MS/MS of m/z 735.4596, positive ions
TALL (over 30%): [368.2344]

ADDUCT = [2M+H]+
NEUTRAL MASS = 367.2260
FORMULA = C22H29N3O2
FRAGMENTS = 368.2344 C22H30N3O2+
INSTRUMENT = Bruker timsTOF Pro 2
COLLISION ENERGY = 20 eV
CCS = 278.9
